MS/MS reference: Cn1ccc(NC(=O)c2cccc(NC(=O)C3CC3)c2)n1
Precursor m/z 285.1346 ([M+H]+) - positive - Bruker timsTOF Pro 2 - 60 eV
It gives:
strong (>30%): 69.033 90.033 92.049 117.056 156.055 171.081
medium (5-30%): 65.039 103.044 104.050 132.044 145.053 223.098
CCS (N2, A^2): 172.1
